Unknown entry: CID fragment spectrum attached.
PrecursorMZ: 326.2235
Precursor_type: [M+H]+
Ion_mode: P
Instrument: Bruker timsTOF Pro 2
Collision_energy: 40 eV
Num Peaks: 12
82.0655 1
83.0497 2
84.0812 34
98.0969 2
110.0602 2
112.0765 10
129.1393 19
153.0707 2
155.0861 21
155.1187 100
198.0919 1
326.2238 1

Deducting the [M+H]+ adduct from the precursor gives 326.2235 - 1.0073 = 325.2162 Da.
We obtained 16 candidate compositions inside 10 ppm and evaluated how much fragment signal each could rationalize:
C17H28FN3O2 -1.0 ppm, 87%
C20H27N3O +2.5 ppm, 100%
C10H25F2N9O +3.7 ppm, 98%
C17H31N3OS -7.9 ppm, 87%
Tied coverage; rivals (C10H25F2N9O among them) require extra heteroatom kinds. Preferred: C20H27N3O, +2.5 ppm, RDBE 9.
Top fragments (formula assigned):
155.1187 C8H15N2O+, loss of C12H13N
155.0861 C12H11+, loss of C8H17N3O
129.1393 C7H17N2+, loss of C13H11NO
112.0765 C6H10NO+, loss of C14H18N2
84.0812 C5H10N+, loss of C15H18N2O
Which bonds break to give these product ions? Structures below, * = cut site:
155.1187 *C(=O)N1CCC(CN(C)C)C1
155.0861 *CCc1ccc2ccccc2c1
129.1393 *N1CCC(CN(C)C)C1
112.0765 *CC1CCN(C(*)=O)C1
The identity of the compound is C1CC(CN(C)C)CN1C(=O)NCCc1ccc2ccccc2c1, formula C20H27N3O.
